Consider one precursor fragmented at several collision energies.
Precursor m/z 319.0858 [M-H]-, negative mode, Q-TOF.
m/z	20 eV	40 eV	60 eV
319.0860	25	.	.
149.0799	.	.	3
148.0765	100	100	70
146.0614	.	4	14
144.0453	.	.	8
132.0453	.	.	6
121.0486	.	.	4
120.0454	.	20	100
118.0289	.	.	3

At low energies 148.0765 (C9H10NO-) dominates the spectrum; 120.0454 (C7H6NO-) does so at high energies.
Which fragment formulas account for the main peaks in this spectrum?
148.0765 C9H10NO-; 146.0614 C9H8NO-; 120.0454 C7H6NO-
Assigned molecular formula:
C16H17ClN2O3
Structure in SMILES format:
Cc1noc(Cl)c1CCC(=O)N1CCCc2cccc(O)c21
What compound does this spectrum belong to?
3-(5-chloro-3-methyl-1,2-oxazol-4-yl)-1-(8-hydroxy-1,2,3,4-tetrahydroquinolin-1-yl)propan-1-one
